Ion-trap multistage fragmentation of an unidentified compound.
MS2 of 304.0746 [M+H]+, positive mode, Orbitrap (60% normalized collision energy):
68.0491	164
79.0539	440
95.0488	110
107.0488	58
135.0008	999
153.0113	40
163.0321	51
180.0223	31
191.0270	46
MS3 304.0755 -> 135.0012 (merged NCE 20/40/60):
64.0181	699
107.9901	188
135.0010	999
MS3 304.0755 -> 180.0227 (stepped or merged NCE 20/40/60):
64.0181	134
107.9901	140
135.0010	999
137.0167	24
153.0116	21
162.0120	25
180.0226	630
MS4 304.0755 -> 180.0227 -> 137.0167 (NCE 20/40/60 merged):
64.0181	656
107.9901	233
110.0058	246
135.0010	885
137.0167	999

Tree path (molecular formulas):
C14H14N3O3S+ -(C8H11NO3)-> C6H3N2S+
C14H14N3O3S+ -(C7H8O2)-> C7H6N3OS+ -(CHNO)-> C6H5N2S+
1. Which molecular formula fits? C14H13N3O3S
2. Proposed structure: O=C(c1ncnc2ccsc12)N1C2CCC1C(C(=O)O)C2
